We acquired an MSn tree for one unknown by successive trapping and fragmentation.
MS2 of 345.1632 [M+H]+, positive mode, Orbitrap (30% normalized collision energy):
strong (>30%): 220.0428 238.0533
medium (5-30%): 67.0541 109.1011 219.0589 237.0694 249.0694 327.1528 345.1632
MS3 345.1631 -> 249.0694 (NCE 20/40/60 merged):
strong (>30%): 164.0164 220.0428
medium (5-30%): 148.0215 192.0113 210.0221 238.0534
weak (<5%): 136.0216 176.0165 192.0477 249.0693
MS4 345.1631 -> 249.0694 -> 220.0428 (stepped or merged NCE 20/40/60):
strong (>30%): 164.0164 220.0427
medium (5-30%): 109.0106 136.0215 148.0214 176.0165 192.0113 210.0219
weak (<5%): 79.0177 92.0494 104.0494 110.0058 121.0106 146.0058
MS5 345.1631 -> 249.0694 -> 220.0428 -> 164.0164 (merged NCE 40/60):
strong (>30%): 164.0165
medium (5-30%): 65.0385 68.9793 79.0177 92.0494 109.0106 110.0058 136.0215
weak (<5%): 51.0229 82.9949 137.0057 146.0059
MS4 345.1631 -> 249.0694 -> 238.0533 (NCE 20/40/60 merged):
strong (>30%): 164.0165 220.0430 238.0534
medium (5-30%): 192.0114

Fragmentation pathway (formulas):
C19H25N2O2S+ -(C7H12)-> C12H13N2O2S+ -(CH3N)-> C11H10NO2S+ -(C3H4O)-> C8H6NOS+
Formula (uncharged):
C19H24N2O2S
Substance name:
N-[2-(CYCLOHEX-1-EN-1-YL)ETHYL]-5-ETHYL-2-METHYL-4-OXO-4H,5H-THIENO[3,2-C]PYRIDINE-3-CARBOXAMIDE
Structure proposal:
CCn1ccc2sc(C)c(C(=O)NCCC3=CCCCC3)c2c1=O
